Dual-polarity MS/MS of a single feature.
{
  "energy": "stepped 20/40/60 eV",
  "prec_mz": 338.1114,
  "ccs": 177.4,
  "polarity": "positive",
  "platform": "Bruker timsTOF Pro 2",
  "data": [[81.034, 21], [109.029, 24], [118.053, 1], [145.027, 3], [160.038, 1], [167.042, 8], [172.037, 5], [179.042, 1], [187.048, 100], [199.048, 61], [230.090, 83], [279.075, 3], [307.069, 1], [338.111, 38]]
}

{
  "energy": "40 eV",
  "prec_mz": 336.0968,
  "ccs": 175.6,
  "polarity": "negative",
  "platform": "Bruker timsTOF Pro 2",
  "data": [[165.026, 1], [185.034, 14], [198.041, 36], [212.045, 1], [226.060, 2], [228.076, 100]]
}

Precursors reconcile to 337.1041 from 338.1114 as [M+H]+; 337.1041 from 336.0968 as [M-H]-.
formula: C16H14F3N3O2
fragments: from the [M-H]- precursor, 228.076 C10H9F3N3-; 198.041 C9H5F3N2-; 185.034 C8H4F3N2-
smiles: c1c(C(F)(F)F)ccc2[nH]c(CN(C)C(=O)Cc3ccoc3)nc12
